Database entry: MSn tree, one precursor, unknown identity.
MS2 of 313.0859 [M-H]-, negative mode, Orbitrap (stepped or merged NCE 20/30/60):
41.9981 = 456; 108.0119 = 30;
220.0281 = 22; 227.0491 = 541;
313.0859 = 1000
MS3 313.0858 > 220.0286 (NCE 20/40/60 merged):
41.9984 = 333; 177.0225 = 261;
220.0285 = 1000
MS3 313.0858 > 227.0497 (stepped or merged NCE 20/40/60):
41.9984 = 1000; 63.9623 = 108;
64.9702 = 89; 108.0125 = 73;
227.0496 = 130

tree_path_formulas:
C13H17N2O5S- -(C4H6O2)-> C9H11N2O3S-
Question: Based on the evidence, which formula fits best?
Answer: C13H18N2O5S
Question: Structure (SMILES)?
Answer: CC(CNC(=O)c1cccc(S(=O)(=O)N(C)C)c1)C(=O)O
